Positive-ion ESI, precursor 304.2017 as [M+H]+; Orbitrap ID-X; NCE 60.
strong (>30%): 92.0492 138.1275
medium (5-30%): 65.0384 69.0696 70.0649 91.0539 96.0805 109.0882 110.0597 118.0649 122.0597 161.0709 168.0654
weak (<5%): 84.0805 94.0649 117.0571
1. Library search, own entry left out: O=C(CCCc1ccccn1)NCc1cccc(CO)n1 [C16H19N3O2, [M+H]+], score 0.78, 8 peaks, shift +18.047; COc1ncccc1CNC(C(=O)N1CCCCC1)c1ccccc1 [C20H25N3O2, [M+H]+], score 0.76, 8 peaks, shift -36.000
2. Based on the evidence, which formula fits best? C17H25N3O2
3. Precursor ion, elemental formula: C17H26N3O2+
4. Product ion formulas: 161.0709 C9H9N2O+, 138.1275 C9H16N+, 122.0597 C7H8NO+, 110.0597 C6H8NO+, 109.0882 C7H11N+, 92.0492 C6H6N+, 91.0539 C7H7+, 65.0384 C5H5+
5. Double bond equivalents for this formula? 7
6. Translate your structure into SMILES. COc1cc(C)cnc1C(=O)NCC1CCN(C2CC2)CC1
